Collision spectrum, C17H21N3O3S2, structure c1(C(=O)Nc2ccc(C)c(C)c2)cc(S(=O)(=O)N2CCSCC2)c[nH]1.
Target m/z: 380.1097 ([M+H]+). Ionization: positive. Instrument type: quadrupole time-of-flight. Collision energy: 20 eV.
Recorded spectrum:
# M/Z Intensity
102.037 0.06
104.053 0.20
121.089 0.16
166.000 0.66
197.108 0.09
213.103 0.75
233.042 0.16
259.021 0.12
277.065 1.00
316.149 0.04
380.111 0.59
CCS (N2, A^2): 201.3
